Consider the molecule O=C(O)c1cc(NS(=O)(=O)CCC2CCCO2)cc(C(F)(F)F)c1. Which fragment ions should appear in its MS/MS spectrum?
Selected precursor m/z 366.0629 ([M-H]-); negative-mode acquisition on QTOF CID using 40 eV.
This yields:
ProductMz & I(rel) \\
139.024 & 6 \\
158.023 & 32 \\
159.030 & 100 \\
160.038 & 64 \\
163.044 & 7 \\
175.025 & 12 \\
203.020 & 28 \\
204.028 & 64 \\
322.076 & 2 \\
366.064 & 22 \\
CCS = 178.3
